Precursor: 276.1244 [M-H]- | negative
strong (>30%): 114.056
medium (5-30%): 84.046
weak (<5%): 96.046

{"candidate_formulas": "C15H19NO4 (+1.0 ppm), C12H20FNO5 (-3.2 ppm), C8H16FN7O3 (+6.5 ppm), C13H16FN5O (-8.0 ppm); 15 CHNOPSFCl formulas within 10 ppm", "formula": "C15H19NO4", "precursor_ion": "C15H18NO4-", "fragments": "114.056 C5H8NO2-, 84.046 C4H6NO-", "name": "2-methyl-3-{[(2S)-oxolan-2-yl]formamido}-2-phenylpropanoic acid", "smiles": "CC(CNC(=O)C1CCCO1)(C(=O)O)c1ccccc1", "instrument": "Bruker timsTOF Pro 2", "collision_energy": "stepped 20/40/60 eV", "ccs": "239.0"}
